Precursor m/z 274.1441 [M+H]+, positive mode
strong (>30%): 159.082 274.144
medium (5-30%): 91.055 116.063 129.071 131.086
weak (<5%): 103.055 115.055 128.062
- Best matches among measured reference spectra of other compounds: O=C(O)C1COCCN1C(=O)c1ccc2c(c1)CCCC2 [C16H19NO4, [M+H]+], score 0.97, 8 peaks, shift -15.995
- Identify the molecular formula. C16H19NO3
- Assign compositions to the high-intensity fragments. 159.082 C11H11O+; 131.086 C10H11+; 91.055 C7H7+
- Substance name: 1-(5,6,7,8-tetrahydronaphthalene-2-carbonyl)pyrrolidine-3-carboxylic acid
- Translate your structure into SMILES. O=C(O)C1CCN(C(=O)c2ccc3c(c2)CCCC3)C1
- MS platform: Bruker timsTOF Pro 2
- Which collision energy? 20/40/60 eV combined
- Collision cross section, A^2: 166.8
